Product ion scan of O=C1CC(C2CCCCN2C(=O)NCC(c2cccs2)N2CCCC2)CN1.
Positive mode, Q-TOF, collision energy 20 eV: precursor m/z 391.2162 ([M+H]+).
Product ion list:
169.1345 101 (C9H17N2O+); 195.1133 272 (C10H15N2O2+); 223.0907 31 (C11H15N2OS+); 320.1431 747 (C16H22N3O2S+); 391.2169 1000 (C20H31N4O2S+)
